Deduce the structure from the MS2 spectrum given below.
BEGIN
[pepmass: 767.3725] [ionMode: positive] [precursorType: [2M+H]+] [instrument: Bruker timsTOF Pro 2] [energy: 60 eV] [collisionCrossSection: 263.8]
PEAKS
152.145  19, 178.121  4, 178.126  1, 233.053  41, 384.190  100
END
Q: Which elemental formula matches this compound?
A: C19H24F3N3O2
Q: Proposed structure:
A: O=C(NCc1ccnc(OCC(F)(F)F)c1)N1CCCC2(CC=CCC2)C1
Q: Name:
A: N-{[2-(2,2,2-trifluoroethoxy)pyridin-4-yl]methyl}-2-azaspiro[5.5]undec-8-ene-2-carboxamide
